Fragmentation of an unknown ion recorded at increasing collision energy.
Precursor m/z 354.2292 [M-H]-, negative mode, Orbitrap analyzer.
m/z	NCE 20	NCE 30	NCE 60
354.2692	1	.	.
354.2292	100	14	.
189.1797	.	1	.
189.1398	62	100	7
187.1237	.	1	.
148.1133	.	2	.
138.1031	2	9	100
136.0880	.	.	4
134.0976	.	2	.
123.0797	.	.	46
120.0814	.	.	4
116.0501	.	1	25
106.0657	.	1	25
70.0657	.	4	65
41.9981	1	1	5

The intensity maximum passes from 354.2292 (C20H28N5O-) at low energy to 138.1031 (C7H12N3-) at high energy.
MS2 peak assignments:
189.1398 C12H17N2-, 138.1031 C7H12N3-, 123.0797 C6H9N3-, 116.0501 C8H6N-, 106.0657 C7H8N-, 70.0657 C4H8N-
Molecular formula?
C20H29N5O
Structure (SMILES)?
c1cccc2c1N(C)CC(CC)N(C(=O)Nc1cc(CCC)nn1C)C2
